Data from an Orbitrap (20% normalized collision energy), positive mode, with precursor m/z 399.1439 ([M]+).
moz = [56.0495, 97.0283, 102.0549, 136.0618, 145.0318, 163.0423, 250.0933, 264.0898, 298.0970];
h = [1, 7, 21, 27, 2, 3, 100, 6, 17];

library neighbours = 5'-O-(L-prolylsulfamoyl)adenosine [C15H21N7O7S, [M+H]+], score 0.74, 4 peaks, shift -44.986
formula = C15H23N6O5S+
fragments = 250.0933 C10H12N5O3+, 136.0618 C5H6N5+, 102.0549 C4H8NO2+
class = 5-deoxy-5-thionucleosides
np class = Carbohydrates; Nucleosides
smiles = C[S+](CCC(N)C(=O)O)CC1OC(n2cnc3c(N)ncnc32)C(O)C1O
name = S-adenosyl-L-methionine
reported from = Homo sapiens, Arabidopsis thaliana
